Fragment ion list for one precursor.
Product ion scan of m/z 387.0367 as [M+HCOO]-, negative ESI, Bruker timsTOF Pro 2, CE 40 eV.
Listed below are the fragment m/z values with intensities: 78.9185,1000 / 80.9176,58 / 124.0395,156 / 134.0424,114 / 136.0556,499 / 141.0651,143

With [M+HCOO]- as the ion type, we get M = 387.0367 - 44.9982 = 342.0385.
Elemental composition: C14H16BrFN2O2, +1.7 ppm, RDBE 7.
With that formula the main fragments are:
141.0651 C6H9N2O2-, loss of C9H8BrFO2
136.0556 C8H7FN-, loss of C7H10BrNO4
134.0424 C8H5FN-, loss of C7H12BrNO4
124.0395 C6H6NO2-, loss of C9H11BrFNO2
78.9185 Br-, loss of C15H17FN2O4; bromide
Fragment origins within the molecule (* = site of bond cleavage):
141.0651 *NC(=O)C1CC(=O)N(C)C1
136.0556 *NCCc1ccc(F)c(*)c1
134.0424 *NCCc1ccc(F)c(*)c1
124.0395 *C(=O)C1CC(=O)N(C)C1
With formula C14H16BrFN2O2, the structure that explains the spectrum is CN1CC(C(=O)NCCc2ccc(F)c(Br)c2)CC1=O.
